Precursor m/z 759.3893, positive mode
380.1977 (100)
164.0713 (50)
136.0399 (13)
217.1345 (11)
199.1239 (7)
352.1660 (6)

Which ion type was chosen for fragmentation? [2M+H]+. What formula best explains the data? C22H25N3O3. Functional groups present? amide, lactam, benzene ring, pyridine, piperidine. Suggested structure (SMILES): CCOc1nc(C)ccc1C(=O)N1CCC(C2C(=O)Nc3ccccc32)CC1. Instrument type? Bruker timsTOF Pro 2. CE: stepped 20/40/60 eV. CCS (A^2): 278.3.
